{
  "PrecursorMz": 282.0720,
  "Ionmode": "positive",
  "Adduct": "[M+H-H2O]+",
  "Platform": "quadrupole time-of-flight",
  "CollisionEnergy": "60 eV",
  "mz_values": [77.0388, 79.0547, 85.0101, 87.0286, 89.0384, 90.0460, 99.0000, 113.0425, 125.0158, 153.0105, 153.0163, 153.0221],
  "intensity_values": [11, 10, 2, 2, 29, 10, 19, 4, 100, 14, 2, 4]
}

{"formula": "C14H18ClNO2S", "smiles": "Cc1ccc(C(=O)NCC2(O)CCSCC2)cc1Cl"}
